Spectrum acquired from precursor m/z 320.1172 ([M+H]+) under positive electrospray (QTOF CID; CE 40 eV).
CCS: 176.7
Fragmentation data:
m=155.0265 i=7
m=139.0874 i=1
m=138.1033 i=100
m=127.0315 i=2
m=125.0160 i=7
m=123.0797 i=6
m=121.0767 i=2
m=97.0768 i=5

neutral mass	319.1088
diagnostic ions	125.0160 = chlorobenzyl
formula	C16H18ClN3O2
smiles	CCc1cc(NC(=O)Cc2c(Cl)cccc2OC)nc(C)n1
